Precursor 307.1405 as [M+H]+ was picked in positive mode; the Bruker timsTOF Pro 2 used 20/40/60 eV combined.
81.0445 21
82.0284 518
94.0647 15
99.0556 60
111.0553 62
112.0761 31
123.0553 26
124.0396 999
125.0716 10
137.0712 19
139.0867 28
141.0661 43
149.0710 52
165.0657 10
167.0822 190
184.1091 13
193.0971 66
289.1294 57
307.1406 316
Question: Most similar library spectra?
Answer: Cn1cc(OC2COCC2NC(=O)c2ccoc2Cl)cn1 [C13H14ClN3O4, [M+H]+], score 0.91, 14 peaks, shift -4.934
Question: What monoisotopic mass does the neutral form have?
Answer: 306.1328
Question: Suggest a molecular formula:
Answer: C14H18N4O4
Question: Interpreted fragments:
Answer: 193.0971 C10H13N2O2+; 167.0822 C8H11N2O2+; 124.0396 C6H6NO2+; 111.0553 C5H7N2O+; 82.0284 C4H4NO+
Question: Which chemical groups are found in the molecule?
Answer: amide; pyrazole
Question: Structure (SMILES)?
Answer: Cc1noc(C)c1C(=O)NC1COCC1Oc1cnn(C)c1
